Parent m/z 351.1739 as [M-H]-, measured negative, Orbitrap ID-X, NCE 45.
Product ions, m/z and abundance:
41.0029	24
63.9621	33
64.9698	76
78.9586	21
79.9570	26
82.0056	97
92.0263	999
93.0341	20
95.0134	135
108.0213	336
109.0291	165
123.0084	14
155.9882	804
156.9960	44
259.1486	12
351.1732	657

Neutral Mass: 352.1821
Precursor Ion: C18H27N2O3S-
Fragments: 155.9882 C6H4O3S-, 92.0263 C6H4O-, 64.9698 HO2S-
Formula: C18H28N2O3S
Rdbe: 6
Class: Benzene and substituted derivatives / Benzenesulfonamides
Groups: phenol; tertiary amine; sulfonamide; benzene ring; piperidine; pyrrolidine
Smiles: CC1CCN(CCC2CCCN2S(=O)(=O)c2cccc(O)c2)CC1
